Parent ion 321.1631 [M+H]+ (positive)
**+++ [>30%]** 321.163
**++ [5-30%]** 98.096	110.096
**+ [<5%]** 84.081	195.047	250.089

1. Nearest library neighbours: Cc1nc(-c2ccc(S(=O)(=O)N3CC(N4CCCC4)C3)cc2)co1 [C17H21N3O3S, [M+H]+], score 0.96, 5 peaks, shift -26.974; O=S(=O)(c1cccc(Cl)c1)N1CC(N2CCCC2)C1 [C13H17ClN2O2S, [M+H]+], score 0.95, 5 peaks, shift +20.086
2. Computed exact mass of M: 320.1558
3. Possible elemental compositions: C17H24N2O2S (-0.1 ppm), C10H24N8S2 (-2.2 ppm), C12H24F4N2OS (+4.0 ppm), C19H25ClO2 (+4.7 ppm); 15 CHNOPSFCl formulas within 5 ppm
4. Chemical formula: C17H24N2O2S
5. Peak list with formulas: 110.096 C7H12N+; 98.096 C6H12N+
6. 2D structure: O=S(=O)(c1ccc2c(c1)CCCC2)N1CC(N2CCCC2)C1
7. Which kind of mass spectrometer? Orbitrap ID-X
8. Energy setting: 20% (normalized)
